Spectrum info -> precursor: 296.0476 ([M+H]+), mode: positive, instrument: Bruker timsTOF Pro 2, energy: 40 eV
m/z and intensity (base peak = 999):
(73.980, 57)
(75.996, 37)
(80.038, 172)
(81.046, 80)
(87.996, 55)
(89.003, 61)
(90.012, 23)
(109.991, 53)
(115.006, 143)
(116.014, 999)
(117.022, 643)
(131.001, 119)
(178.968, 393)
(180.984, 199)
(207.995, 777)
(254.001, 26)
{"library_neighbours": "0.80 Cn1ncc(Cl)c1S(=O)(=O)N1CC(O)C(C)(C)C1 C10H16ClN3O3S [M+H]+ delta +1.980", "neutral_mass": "295.0394", "candidate_formulas": "C9H14ClN3O4S (+3.3 ppm), C11H10F4NO2P (+6.1 ppm), C9H15Cl2N5S (-7.5 ppm); 60 CHNOPSFCl formulas within 10 ppm", "formula": "C9H14ClN3O4S", "fragments": "207.995 C5H7ClN3O2S+, 180.984 C4H6ClN2O2S+, 178.968 C4H4ClN2O2S+, 117.022 C4H6ClN2+, 80.038 C4H4N2+", "smiles": "CC(C)N(CC(=O)O)S(=O)(=O)c1c(Cl)cnn1C", "name": "2-[N-(propan-2-yl)-4-chloro-1-methyl-1H-pyrazole-5-sulfonamido]acetic acid"}
